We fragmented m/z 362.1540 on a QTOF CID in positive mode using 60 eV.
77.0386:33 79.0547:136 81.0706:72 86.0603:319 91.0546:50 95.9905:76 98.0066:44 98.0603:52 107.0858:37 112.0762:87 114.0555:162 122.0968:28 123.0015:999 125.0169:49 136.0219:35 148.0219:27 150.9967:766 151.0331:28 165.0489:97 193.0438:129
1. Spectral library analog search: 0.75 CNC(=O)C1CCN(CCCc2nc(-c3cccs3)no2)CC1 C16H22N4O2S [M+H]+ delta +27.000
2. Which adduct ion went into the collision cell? [M+H]+
3. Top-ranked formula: C18H23N3O3S
4. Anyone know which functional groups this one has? carboxylic acid, tertiary amine, pyrrolidine, thiophene
5. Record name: 1-{3-[3-(thiophen-2-yl)-1,2,4-oxadiazol-5-yl]propyl}-octahydro-1H-indole-2-carboxylic acid
6. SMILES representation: O=C(O)C1CC2CCCCC2N1CCCc1nc(-c2cccs2)no1
